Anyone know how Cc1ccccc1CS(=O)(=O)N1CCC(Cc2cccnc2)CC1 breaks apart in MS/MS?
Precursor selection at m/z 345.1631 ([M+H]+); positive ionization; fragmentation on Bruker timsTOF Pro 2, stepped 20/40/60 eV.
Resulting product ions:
strong (30-100%): 105.0707 [C8H9+], 345.1646 [C19H25N2O2S+]. medium (5-30%): 77.0394 [C6H5+], 82.0662 [C5H8N+], 118.0658 [C8H8N+], 223.0908 [C11H15N2OS+], 281.2017. weak (0-5%): 79.0552 [C6H7+], 93.0580 [C6H7N+], 94.0655 [C6H8N+], 103.0552 [C8H7+], 130.0656 [C9H8N+], 132.0815 [C9H10N+], 144.0815 [C10H10N+], 175.1239 [C11H15N2+].
